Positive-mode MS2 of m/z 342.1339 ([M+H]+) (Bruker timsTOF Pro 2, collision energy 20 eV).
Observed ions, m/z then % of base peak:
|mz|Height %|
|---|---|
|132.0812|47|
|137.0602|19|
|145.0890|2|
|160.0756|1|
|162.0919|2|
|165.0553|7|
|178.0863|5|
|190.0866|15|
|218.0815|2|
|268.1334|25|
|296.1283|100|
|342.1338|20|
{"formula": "C19H19NO5", "smiles": "COc1cccc(OCC(=O)N2CCc3ccccc3C2C(=O)O)c1", "name": "2-[2-(3-methoxyphenoxy)acetyl]-1,2,3,4-tetrahydroisoquinoline-1-carboxylic acid"}
